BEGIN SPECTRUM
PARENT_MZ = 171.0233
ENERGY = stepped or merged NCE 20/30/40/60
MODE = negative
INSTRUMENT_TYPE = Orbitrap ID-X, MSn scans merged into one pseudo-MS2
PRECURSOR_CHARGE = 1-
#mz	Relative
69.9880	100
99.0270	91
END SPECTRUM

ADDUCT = [M-H]-
NEUTRAL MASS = 172.0306
FORMULA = C6H8N2O2S
GROUPS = carboxylic acid
SMILES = CCCc1nnsc1C(=O)O
